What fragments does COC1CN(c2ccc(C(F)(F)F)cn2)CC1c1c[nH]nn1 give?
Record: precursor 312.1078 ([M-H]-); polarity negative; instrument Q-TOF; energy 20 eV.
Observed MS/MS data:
161.0332 (2, C6H4F3N2-), 225.0640 (11, C11H8F3N2-), 252.0752 (5), 280.0814 (85, C12H9F3N5-), 312.1081 (100, C13H13F3N5O-)
CCS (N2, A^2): 180.8
